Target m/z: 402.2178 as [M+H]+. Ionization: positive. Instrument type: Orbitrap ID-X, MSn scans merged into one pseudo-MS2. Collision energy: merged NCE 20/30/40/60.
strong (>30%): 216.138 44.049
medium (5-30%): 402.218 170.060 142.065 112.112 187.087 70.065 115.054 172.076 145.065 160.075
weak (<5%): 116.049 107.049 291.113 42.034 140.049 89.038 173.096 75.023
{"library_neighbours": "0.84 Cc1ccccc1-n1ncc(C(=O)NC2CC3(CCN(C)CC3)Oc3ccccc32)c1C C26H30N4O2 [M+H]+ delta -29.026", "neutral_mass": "401.2103", "candidate_formulas": "C25H27N3O2 (+0.5 ppm), C17H31N5O4S (+2.1 ppm), C13H30F2N7O3P (-2.6 ppm), C17H31F4N3OS (-4.7 ppm), C14H29F2N5O6 (+4.8 ppm); 40 CHNOPSFCl formulas within 5 ppm", "formula": "C25H27N3O2", "fragments": "216.138 C14H18NO+; 170.060 C11H8NO+; 44.049 C2H6N+", "smiles": "Cc1nc2ccccc2cc1C(=O)NC1CC2(CCN(C)CC2)Oc2ccccc21"}
